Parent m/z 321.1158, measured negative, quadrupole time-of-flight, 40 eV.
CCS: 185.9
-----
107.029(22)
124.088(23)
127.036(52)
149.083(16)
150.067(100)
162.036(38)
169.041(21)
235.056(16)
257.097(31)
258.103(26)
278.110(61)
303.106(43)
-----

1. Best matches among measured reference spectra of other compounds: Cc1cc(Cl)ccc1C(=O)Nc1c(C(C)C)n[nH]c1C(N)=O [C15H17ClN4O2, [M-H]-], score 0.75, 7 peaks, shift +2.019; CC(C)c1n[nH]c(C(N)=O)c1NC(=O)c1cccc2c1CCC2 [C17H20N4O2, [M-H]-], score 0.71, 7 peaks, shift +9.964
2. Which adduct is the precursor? [M-H]-
3. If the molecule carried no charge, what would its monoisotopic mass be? 322.1241
4. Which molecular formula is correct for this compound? C15H16F2N4O2
5. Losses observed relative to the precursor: H2O (water) to 303.106, CHNO (isocyanic acid) to 278.110
6. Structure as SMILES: CC(C)c1n[nH]c(C(N)=O)c1NC(=O)c1cccc(C(F)F)c1
